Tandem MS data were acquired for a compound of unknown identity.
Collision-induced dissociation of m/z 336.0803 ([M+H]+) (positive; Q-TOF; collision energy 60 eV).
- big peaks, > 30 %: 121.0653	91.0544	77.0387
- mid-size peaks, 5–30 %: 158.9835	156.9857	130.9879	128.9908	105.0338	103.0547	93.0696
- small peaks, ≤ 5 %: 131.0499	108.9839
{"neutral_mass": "335.0724", "precursor_ion": "C17H16ClFNO3+", "fragments": "156.9857 C7H3ClFO+; 128.9908 C6H3ClF+; 121.0653 C8H9O+; 105.0338 C7H5O+; 103.0547 C8H7+; 93.0696 C7H9+; 91.0544 C7H7+; 77.0387 C6H5+", "diagnostic_ions": "105.0338 = benzoyl, 91.0544 = benzyl/tropylium, 77.0387 = phenyl", "formula": "C17H15ClFNO3", "rdbe": "10", "groups": "ester; amide; methoxy; benzene ring; aryl fluoride; aryl chloride", "smiles": "COC(=O)CC(NC(=O)c1cc(Cl)ccc1F)c1ccccc1", "name": "methyl 3-[(5-chloro-2-fluorophenyl)formamido]-3-phenylpropanoate"}
